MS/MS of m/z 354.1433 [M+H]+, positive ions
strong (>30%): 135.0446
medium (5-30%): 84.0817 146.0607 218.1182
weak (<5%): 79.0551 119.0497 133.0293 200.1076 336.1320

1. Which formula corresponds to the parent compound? C17H18F3N3O2
2. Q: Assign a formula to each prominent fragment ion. 218.1182 C13H16NO2+; 135.0446 C8H7O2+; 84.0817 C5H10N+
3. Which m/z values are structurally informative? 84.0817 = tetrahydropyridinium (piperidine type)
4. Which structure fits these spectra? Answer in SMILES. O=C(O)c1ccccc1CN1CCC(n2ccc(C(F)(F)F)n2)CC1
5. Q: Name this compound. 2-({4-[3-(trifluoromethyl)-1H-pyrazol-1-yl]piperidin-1-yl}methyl)benzoic acid
6. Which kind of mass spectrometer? Bruker timsTOF Pro 2
7. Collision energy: 40 eV
8. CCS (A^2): 168.7
